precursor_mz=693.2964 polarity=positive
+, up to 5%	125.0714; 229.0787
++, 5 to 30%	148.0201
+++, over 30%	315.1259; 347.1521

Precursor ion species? [2M+H]+
Exact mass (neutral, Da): 346.1441
So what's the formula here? C17H19FN4O3
In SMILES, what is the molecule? COCCN1C(=O)NC2CN(C(=O)c3ccc(F)c(C#N)c3)CCC21
Instrument: Bruker timsTOF Pro 2
Collision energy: 20/40/60 eV combined
Collision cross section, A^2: 251.0
